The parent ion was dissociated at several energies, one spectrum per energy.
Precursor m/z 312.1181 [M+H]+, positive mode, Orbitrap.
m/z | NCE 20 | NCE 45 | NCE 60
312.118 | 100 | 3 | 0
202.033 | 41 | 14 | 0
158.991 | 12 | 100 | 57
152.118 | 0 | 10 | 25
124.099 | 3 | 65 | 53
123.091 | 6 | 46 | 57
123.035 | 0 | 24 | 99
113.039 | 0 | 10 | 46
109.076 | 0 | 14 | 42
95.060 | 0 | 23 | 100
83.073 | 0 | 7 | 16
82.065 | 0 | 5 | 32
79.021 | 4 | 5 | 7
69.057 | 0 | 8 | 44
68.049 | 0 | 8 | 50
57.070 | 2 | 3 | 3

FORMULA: C14H18FN3O2S
SMILES: CCn1cc(CN(C)S(=O)(=O)c2ccc(F)cc2)c(C)n1
